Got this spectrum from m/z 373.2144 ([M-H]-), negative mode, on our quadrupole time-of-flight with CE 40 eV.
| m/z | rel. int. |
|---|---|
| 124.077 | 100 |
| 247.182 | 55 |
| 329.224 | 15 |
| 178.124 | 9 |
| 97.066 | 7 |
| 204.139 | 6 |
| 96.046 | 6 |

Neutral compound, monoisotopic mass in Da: 374.2206
Formula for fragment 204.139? C13H18NO-
Loss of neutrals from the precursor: CO2 (carbon dioxide) to 329.224
Write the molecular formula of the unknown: C21H30N2O4
Calc. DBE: 8
Inferred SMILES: N1(C(=O)C2(C(=O)O)CCC2)CCN(C(=O)C23CC4CC(CC(C4)C2)C3)CC1
